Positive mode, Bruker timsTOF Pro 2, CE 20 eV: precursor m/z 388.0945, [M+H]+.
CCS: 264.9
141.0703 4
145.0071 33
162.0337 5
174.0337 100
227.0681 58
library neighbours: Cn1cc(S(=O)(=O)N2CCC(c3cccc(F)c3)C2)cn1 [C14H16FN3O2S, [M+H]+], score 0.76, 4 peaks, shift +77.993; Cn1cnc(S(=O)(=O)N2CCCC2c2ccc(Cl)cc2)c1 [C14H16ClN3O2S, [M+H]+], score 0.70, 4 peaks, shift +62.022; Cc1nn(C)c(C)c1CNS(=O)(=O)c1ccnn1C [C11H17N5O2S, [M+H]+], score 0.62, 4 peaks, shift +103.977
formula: C16H16F3N3O3S
fragments: 227.0681 C12H10F3O+; 145.0071 C4H5N2O2S+; 141.0703 C11H9+
smiles: Cn1ccc(S(=O)(=O)N2CC=C(c3cccc(OC(F)(F)F)c3)CC2)n1
